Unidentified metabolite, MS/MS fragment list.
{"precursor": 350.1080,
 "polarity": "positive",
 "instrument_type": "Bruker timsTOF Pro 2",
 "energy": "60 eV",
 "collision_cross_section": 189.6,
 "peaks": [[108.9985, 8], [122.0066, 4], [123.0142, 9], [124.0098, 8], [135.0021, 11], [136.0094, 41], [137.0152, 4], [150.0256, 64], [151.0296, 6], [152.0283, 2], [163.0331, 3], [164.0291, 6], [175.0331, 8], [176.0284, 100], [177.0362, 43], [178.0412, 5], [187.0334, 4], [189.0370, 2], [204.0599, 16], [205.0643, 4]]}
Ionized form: [M+H]+. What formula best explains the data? C18H15N5OS. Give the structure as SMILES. N#Cc1ccc(NC(=O)C2CCCN2c2ncnc3sccc23)cc1.
